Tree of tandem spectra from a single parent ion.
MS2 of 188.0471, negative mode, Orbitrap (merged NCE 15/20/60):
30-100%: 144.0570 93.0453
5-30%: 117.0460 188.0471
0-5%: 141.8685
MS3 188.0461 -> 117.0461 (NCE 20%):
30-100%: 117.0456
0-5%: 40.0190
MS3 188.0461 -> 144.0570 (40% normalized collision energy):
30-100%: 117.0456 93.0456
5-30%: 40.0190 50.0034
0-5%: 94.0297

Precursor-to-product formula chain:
C9H6N3O2- -(CO2)-> C8H6N3-
{"adduct": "[M-H]-", "formula": "C9H7N3O2", "smiles": "O=C(O)c1cnn(-c2ccncc2)c1", "name": "1-(Pyridin-4-yl)-1H-pyrazole-4-carboxylic acid"}
